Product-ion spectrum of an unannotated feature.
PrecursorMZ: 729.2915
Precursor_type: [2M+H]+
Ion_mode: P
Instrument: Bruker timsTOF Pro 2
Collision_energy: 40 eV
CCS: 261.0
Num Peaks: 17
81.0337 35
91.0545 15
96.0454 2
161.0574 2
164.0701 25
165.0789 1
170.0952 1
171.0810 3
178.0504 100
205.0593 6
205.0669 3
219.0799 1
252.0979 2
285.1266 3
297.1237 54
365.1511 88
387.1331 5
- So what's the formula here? C21H20N2O4
- What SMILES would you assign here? NC(=O)COc1cccc(C(=O)N(Cc2ccccc2)Cc2ccco2)c1
